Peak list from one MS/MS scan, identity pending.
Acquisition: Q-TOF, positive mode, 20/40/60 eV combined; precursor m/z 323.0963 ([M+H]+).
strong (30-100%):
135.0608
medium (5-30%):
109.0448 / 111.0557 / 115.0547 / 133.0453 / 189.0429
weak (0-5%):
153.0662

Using [M+H]+, the arithmetic 323.0963 - 1.0073 gives 322.0890 Da for M.
Accurate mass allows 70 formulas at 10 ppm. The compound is C16H16ClFN2O2 (+1.8 ppm, 9 rings plus double bonds).
Annotated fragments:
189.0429 C7H10ClN2O2+, loss of C9H7F
153.0662 C7H9N2O2+, loss of C9H8ClF
135.0608 C9H8F+, loss of C7H9ClN2O2
133.0453 C9H6F+, loss of C7H11ClN2O2
115.0547 C9H7+, loss of C7H10ClFN2O2
109.0448 C7H6F+, loss of C9H11ClN2O2; fluorobenzyl
Structural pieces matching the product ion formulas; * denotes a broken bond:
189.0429 *NC(=O)CCc1c(C)noc1Cl
153.0662 *NC(=O)CCc1c(C)noc1*
135.0608 *C1CCc2cc(F)ccc21
133.0453 *C1CCc2cc(F)ccc21
The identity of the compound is Cc1noc(Cl)c1CCC(=O)NC1CCc2cc(F)ccc21, formula C16H16ClFN2O2.
